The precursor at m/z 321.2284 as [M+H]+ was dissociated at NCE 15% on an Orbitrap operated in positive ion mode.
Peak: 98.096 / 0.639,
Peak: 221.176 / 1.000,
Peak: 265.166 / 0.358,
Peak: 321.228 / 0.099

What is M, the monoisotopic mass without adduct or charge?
320.2212
What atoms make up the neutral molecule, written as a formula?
C17H28N4O2
Neutral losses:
C4H8 (butene) to 265.166; C5H8O2 (a Boc group, as isobutene + CO2) to 221.176
Structure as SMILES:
Cc1cnc(N(C)CC2CCN(C(=O)OC(C)(C)C)CC2)nc1
